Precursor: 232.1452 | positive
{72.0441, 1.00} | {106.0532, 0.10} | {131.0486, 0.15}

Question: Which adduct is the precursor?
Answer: [M+H-H2O]+
Question: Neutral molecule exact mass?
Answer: 249.1477
Question: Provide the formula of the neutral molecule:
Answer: C13H19N3O2
Question: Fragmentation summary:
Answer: 106.0532 C6H6N2+, 72.0441 C3H6NO+
Question: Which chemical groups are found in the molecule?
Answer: amide; pyridine
Question: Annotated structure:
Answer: CC(C)CC(=O)Nc1ccc(C(=O)N(C)C)cn1
Question: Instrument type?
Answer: Bruker timsTOF Pro 2
Question: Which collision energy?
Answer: 40 eV
Question: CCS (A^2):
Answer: 160.4
